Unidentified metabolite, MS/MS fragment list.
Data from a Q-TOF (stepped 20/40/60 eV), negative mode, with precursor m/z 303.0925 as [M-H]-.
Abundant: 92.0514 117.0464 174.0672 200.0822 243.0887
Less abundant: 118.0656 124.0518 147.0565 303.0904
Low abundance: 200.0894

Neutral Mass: 304.0994
Precursor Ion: C14H15N4O2S-
Fragments: 243.0887 C12H11N4O2-, 200.0822 C11H10N3O-, 174.0672 C9H8N3O-, 117.0464 C7H5N2-, 92.0514 C6H6N-
Formula: C14H16N4O2S
Rdbe: 9
Groups: amide, lactam, thioether, benzene ring
Smiles: O=C(C1=NN(c2ccccc2)C(=O)CN1)N1CCSCC1
